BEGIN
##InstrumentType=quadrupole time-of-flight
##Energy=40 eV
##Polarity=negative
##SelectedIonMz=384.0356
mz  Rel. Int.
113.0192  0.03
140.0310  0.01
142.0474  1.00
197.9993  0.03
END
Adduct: [M-H]-
Formula: C16H13F2NO6S
Fragments: 142.0474 C7H6F2N-
Rdbe: 10
Groups: carboxylic acid; aniline nitrogen; sulfonamide; benzene ring; aryl fluoride
Smiles: CN(c1ccc(F)c(F)c1)S(=O)(=O)c1cc2c(c(C(=O)O)c1)OCCO2
